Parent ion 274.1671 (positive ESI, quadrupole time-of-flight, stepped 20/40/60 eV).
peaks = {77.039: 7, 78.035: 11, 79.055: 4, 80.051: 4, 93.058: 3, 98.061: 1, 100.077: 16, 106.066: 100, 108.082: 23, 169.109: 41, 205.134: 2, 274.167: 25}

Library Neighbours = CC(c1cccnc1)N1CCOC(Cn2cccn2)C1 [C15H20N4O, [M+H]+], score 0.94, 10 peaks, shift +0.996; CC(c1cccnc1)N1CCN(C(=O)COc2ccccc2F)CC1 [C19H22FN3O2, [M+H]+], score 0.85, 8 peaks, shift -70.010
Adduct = [M+H]+
Formula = C14H19N5O
Fragments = 169.109 C7H13N4O+, 108.082 C7H10N+, 106.066 C7H8N+, 100.077 C5H10NO+, 78.035 C5H4N+
Diagnostic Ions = 100.077 = methylene-morpholinium
Name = 4-[1-(pyridin-3-yl)ethyl]-2-[(1H-1,2,3-triazol-1-yl)methyl]morpholine
Smiles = c1ccncc1C(C)N1CCOC(Cn2ccnn2)C1
